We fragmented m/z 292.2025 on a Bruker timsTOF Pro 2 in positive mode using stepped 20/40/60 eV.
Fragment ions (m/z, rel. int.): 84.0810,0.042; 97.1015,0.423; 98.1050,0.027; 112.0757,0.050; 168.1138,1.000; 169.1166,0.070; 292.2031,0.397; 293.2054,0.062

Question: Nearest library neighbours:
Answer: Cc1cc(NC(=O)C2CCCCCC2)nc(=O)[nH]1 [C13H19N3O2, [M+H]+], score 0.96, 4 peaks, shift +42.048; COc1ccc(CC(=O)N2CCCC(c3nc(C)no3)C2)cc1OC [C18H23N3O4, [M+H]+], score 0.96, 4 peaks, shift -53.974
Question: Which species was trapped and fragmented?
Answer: [M+H]+
Question: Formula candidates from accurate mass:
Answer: C16H25N3O2 (+1.9 ppm), C14H30NO3P (-3.8 ppm), C15H30ClNO2 (-4.4 ppm), C11H26ClN7 (+4.8 ppm), C9H22FN9O (+7.2 ppm); 8 CHNOPSFCl formulas within 10 ppm
Question: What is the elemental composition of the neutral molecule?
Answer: C16H25N3O2
Question: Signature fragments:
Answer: 84.0810 = tetrahydropyridinium (piperidine type)
Question: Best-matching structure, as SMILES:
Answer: Cc1noc(C2CCN(C(=O)C3CCCC(C)C3)CC2)n1
